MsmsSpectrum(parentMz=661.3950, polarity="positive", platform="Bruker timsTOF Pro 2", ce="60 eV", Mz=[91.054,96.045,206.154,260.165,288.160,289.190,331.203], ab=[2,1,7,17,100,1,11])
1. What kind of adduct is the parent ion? [2M+H]+
2. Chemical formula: C19H26N2O3
3. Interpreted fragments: 331.203 C19H27N2O3+, 288.160 C17H22NO3+, 260.165 C16H22NO2+
4. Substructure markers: 91.054 = benzyl/tropylium
5. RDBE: 8
6. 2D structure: CN1CC(C(=O)N2CCC(OCCCc3ccccc3)C2)CC1=O
